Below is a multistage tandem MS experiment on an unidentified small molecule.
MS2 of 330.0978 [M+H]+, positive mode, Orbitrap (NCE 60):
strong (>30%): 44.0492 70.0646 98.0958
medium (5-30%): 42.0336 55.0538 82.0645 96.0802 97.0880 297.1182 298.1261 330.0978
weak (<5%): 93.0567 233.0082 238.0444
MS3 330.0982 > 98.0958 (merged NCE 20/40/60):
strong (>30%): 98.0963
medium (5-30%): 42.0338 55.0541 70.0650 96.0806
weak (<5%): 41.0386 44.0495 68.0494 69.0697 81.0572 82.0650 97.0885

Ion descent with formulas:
C18H20NOS2+ -(C12H8OS2)-> C6H12N+
{"formula": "C18H19NOS2", "smiles": "CN1CCC(c2ccc3c(c2)CSc2sccc2C3=O)CC1"}
